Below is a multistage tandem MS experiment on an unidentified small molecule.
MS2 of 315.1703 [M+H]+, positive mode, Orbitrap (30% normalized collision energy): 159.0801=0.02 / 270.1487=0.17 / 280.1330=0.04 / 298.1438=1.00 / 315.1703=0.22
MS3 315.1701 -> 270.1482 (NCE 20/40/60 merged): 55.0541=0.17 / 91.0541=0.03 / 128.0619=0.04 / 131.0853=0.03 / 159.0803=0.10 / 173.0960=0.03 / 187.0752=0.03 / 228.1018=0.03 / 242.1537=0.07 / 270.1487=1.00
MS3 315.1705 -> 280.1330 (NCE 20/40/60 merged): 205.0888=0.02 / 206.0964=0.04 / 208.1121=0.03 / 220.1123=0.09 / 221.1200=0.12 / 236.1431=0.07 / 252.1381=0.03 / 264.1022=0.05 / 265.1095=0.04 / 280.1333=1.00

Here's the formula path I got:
C18H23N2O3+ -(CH3NO)-> C17H20NO2+
C18H23N2O3+ -(H5NO)-> C18H18NO2+
Formula	C18H22N2O3
Class	Phenylpropanoids and polyketides > Coumarins and derivatives
Smiles	Cc1ccc2c(CN3CCC(C(N)=O)CC3)cc(=O)oc2c1C
